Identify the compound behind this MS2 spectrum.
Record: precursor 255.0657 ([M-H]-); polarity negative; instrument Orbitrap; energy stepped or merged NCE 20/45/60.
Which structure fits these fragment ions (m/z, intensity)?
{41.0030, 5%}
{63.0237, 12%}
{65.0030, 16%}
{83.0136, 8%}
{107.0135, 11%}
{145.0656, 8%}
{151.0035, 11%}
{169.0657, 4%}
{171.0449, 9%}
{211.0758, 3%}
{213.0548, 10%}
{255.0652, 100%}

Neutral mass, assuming [M-H]-: 255.0657 + 1.0073 = 256.0730 Da.
Note: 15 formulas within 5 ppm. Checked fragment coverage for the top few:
C10H13ClN4O2 +1.1 ppm, 89%
C9H13N4O3P +1.8 ppm, 89%
C15H12O4 -2.3 ppm, 100%
C6H14FN4O4P -2.7 ppm, 89%
Note: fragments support C15H12O4 best. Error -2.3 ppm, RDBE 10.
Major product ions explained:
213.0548 C13H9O3-, loss of C2H2O
151.0035 C7H3O4-, loss of C8H8
107.0135 C6H3O2-, loss of C9H8O2
63.0237 C5H3-, loss of C10H8O4
41.0030 C2HO-, loss of C13H10O3
Which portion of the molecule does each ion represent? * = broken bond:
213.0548 *c1c(O)cc(O)cc1OC(*)c1ccccc1
151.0035 *Oc1cc(O)cc(O)c1C(*)=O
107.0135 *c1cc(O)cc(O)c1*
These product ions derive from O1c2cc(O)cc(O)c2C(=O)CC1c1ccccc1, molecular formula C15H12O4.
Biosynthetic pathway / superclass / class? Shikimates and Phenylpropanoids; Flavonoids
Isolated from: Glycyrrhiza glabra, Boesenbergia rotunda, Populus candicans, Populus balsamifera, among others
